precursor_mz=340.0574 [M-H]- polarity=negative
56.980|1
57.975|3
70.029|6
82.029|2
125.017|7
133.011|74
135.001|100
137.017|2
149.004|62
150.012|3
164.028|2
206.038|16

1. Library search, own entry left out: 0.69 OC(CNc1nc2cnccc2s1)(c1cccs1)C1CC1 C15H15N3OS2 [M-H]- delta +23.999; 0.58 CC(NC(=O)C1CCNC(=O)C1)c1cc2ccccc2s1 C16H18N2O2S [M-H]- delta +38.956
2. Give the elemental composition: C17H15N3OS2
3. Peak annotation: 206.038 C9H8N3OS-, 149.004 C6H3N3S-, 135.001 C6H3N2S-, 133.011 C8H5S-, 70.029 C3H4NO-
4. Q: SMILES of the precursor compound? CC(O)(CNc1nc2cnccc2s1)c1cc2ccccc2s1
5. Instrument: Orbitrap ID-X
6. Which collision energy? 60% (normalized)
